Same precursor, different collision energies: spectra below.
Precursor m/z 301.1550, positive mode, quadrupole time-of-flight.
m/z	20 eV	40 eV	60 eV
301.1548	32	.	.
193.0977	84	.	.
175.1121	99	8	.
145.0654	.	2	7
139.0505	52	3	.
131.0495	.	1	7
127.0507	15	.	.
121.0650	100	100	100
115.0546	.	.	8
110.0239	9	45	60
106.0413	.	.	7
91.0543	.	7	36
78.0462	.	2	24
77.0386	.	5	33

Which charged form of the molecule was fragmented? [M+H]+. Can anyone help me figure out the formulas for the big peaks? 193.0977 C10H13N2O2+, 175.1121 C12H15O+, 139.0505 C6H7N2O2+, 127.0507 C5H7N2O2+, 121.0650 C8H9O+, 110.0239 C5H4NO2+, 91.0543 C7H7+, 78.0462 C6H6+. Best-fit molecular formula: C17H20N2O3. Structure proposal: COc1ccc(CC2CCCN2C(=O)c2cc(C)on2)cc1. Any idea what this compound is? 3-{2-[(4-methoxyphenyl)methyl]pyrrolidine-1-carbonyl}-5-methyl-1,2-oxazole.
